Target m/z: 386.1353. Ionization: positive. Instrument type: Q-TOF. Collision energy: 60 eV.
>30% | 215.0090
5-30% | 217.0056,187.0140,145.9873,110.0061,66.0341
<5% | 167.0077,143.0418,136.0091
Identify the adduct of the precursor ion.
[M+H]+
Elemental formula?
C17H21F2N3O3S
Which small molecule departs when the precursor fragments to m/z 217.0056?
C7H17F2NO
Annotation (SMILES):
Cn1nc(C(F)F)c2cc(C(=O)N3CCOCC4(CCOCC4)C3)sc21
